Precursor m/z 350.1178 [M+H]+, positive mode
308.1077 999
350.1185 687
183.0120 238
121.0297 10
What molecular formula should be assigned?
C16H19N3O4S
Neutral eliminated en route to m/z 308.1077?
C2H2O
Give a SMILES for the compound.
Cc1nc(C2CCCN(C(=O)c3ccc(S(C)(=O)=O)cc3)C2)no1
Instrument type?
Bruker timsTOF Pro 2
Collision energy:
20 eV
Collision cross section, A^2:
184.1
